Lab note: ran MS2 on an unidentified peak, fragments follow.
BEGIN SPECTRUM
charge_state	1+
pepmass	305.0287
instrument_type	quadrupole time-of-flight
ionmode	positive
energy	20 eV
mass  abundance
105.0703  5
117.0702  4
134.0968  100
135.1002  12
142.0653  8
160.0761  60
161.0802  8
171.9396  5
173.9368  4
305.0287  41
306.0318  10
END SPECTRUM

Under [M+H]+, neutral M equals 305.0287 - 1.0073 = 304.0214 Da.
Elemental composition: C14H13BrN2O, +1.0 ppm, RDBE 9.
Which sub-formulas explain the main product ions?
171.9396 C5H3BrNO+, loss of C9H11N
160.0761 C10H10NO+, loss of C4H4BrN
142.0653 C10H8N+, loss of C4H6BrNO
134.0968 C9H12N+, loss of C5H2BrNO
105.0703 C8H9+, loss of C6H5BrN2O
Matched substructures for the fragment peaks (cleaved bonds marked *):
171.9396 *C(=O)c1cc(Br)c[nH]1
160.0761 *C(=O)N1CCc2ccccc2C1
134.0968 *N1CCc2ccccc2C1
Spectrum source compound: O=C(c1cc(Br)c[nH]1)N1CCc2ccccc2C1, C14H13BrN2O.
